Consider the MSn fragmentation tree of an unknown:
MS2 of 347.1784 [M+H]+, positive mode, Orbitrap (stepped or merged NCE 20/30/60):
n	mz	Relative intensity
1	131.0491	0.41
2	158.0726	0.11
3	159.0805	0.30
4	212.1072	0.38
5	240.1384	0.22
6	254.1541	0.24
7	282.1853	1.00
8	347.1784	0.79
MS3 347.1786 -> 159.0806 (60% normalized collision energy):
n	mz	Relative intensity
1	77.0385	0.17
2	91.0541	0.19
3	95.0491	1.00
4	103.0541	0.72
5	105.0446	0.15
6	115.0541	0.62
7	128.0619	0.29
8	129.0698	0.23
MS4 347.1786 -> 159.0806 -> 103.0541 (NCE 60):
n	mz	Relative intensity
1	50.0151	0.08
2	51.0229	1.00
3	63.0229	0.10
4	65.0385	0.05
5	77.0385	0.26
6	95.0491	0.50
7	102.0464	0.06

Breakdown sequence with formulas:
C19H27N2O2S+ -(C8H16N2OS)-> C11H11O+ -(C3H4O)-> C8H7+
Question: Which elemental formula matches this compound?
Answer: C19H26N2O2S
Question: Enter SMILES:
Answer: N=S1(=O)CCCC2(CCCN2C(=O)c2cccc(C3CCC3)c2)C1
